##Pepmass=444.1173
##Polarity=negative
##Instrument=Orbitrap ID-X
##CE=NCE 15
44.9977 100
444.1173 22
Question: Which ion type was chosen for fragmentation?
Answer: [M+HCOO]-
Question: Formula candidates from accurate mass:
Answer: C19H13N9O2 (-0.3 ppm), C16H22N3O7P (-1.1 ppm), C24H18FN3S (-3.6 ppm), C18H17F4N3O3 (-3.8 ppm); 76 CHNOPSFCl formulas within 5 ppm
Question: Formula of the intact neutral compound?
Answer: C18H17F4N3O3
Question: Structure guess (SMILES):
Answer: FC1CN(C(=O)c2cccc(Oc3cc(CN)cc(C(F)(F)F)n3)c2)CC1O
